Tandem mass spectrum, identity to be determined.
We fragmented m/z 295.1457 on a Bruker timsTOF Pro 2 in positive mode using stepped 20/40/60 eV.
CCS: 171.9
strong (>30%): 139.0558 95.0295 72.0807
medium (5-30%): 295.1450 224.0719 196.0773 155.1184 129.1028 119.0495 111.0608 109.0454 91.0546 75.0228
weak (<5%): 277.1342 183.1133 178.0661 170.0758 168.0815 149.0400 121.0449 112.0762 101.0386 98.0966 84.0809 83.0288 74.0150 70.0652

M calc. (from [M+H]+): 295.1457 - 1.0073 = 294.1384 Da
26 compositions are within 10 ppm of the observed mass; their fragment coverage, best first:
C15H19FN2O3 +1.5 ppm, 98%
C9H20FN6O2P +5.0 ppm, 94%
C8H16F2N8O2 +6.8 ppm, 94%
C8H19FN8OS -0.8 ppm, 90%
Best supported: C15H19FN2O3, mass error +1.5 ppm, RDBE 7.
The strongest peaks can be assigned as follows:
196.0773 C10H11FNO2+, loss of C5H9NO
139.0558 C8H8FO+, loss of C7H12N2O2
109.0454 C7H6F+, loss of C8H14N2O3; fluorobenzyl
95.0295 C6H4F+, loss of C9H16N2O3
72.0807 C4H10N+, loss of C11H10FNO3
The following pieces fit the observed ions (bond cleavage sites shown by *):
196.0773 *CNC(=O)C(C)Oc1cccc(F)c1
139.0558 *C(C)Oc1cccc(F)c1
95.0295 *c1cccc(F)c1
72.0807 *N1CCCC1
Verdict: CC(Oc1cccc(F)c1)C(=O)NCC(=O)N1CCCC1 (formula C15H19FN2O3).
